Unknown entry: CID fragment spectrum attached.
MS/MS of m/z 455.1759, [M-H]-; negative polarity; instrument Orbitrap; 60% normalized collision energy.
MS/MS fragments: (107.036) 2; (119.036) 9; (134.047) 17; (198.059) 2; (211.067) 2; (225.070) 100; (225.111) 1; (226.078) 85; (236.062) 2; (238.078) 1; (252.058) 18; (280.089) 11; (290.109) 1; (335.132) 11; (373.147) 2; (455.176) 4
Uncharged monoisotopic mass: 456.1822. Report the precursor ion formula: C24H20FN8O-. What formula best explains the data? C24H21FN8O. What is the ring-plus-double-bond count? 18. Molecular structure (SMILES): O=C(Nc1ccc2nc(-c3cccc(F)c3)[nH]c2c1)C1CCN(c2ccc3nncn3n2)CC1.
